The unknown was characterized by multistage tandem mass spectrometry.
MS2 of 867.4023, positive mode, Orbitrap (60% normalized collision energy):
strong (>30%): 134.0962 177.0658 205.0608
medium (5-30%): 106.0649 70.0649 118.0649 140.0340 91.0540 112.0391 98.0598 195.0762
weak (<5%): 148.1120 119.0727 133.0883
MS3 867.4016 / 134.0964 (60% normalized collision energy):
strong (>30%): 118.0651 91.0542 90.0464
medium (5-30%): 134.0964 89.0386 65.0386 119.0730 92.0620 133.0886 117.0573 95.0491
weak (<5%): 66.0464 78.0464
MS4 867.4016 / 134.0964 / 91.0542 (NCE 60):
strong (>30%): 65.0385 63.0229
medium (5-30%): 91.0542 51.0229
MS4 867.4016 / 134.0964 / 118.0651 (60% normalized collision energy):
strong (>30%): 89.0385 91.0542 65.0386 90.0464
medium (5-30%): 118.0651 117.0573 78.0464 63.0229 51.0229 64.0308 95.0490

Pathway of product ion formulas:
C45H55N8O10+, minus C36H43N7O10 gives C9H12N+, minus C2H5N gives C7H7+
C45H55N8O10+, minus C36H43N7O10 gives C9H12N+, minus CH4 gives C8H8N+
1. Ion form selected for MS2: [M+H]+
2. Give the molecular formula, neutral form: C45H54N8O10
3. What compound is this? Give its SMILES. CCC1NC(=O)C(NC(=O)c2ncccc2O)C(C)OC(=O)C(c2ccccc2)NC(=O)C2CC(=O)CCN2C(=O)C(Cc2ccc(N(C)C)cc2)N(C)C(=O)C2CCCN2C1=O
4. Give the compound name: Pristinamycin IA
